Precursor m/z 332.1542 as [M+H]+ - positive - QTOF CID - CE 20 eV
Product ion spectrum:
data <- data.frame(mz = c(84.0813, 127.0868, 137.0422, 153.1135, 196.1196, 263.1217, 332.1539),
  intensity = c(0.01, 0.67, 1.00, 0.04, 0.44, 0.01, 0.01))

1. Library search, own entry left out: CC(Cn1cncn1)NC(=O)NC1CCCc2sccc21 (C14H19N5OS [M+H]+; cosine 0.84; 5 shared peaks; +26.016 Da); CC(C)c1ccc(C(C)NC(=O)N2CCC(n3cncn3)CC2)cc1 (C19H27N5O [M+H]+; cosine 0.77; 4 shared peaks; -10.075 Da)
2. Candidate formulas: C10H20F3N5O4 (+0.6 ppm), C16H21N5OS (+0.7 ppm), C10H24Cl2FN7 (+4.5 ppm), C21H18FN3 (-4.7 ppm); 41 CHNOPSFCl formulas within 10 ppm
3. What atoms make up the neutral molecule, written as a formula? C16H21N5OS
4. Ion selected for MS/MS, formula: C16H22N5OS+
5. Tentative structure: C1CC(Cn2ccnn2)N(C(=O)NC2CCCc3sccc32)C1
